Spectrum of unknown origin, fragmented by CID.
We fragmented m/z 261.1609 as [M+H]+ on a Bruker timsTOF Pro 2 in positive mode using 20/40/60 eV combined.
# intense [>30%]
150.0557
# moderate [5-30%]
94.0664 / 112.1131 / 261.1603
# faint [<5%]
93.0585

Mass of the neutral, [M+H]+ basis: 261.1609 - 1.0073 = 260.1536 Da
9 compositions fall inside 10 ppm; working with C15H20N2O2 (+4.4 ppm; RDBE 7).
What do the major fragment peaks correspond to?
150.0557 C8H8NO2+, loss of C7H13N
112.1131 C7H14N+, loss of C8H7NO2
94.0664 C6H8N+, loss of C9H13NO2
Substructure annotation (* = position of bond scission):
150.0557 *C(=O)c1c(C)cc(C)[nH]c1=O
112.1131 *N1CC2CCCC2C1
Note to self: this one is Cc1cc(C)c(C(=O)N2CC3CCCC3C2)c(=O)[nH]1, C15H20N2O2.
